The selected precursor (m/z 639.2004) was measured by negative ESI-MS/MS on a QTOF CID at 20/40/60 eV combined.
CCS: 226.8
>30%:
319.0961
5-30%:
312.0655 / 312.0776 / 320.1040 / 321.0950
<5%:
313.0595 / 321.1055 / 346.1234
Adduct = [2M-H]-
Neutral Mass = 320.1040
Formula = C15H17ClN4O2
Precursor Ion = C30H33Cl2N8O4-
